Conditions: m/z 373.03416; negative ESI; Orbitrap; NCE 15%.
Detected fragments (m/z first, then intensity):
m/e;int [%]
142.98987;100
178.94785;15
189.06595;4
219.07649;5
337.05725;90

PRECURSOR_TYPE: [M+Cl]-
Formula: C13H14ClF3N2O3
Key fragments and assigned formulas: 337.05725 C13H13ClF3N2O3-
Losses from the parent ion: ClH (hydrogen chloride) to 337.05725
DBE: 6
2D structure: CCC(C)NC(=O)NC1(C(F)(F)F)Oc2ccc(Cl)cc2O1
